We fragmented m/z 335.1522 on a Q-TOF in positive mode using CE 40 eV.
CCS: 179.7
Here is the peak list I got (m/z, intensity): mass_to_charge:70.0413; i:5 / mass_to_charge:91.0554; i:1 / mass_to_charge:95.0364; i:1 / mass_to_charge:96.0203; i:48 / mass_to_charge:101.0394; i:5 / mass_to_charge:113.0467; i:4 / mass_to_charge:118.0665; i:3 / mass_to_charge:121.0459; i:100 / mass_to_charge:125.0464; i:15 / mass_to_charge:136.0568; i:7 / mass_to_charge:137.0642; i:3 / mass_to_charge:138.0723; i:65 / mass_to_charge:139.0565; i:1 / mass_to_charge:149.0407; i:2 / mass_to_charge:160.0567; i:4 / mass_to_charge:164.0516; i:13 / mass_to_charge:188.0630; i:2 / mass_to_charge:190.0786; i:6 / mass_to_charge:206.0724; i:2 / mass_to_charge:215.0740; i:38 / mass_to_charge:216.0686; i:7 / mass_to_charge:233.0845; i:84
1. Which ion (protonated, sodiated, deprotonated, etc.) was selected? [M+H]+
2. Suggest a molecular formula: C16H19FN4O3
3. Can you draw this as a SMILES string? CC(C)(C)n1cnc(C(=O)NCC(C(=O)O)c2ccc(F)cc2)n1
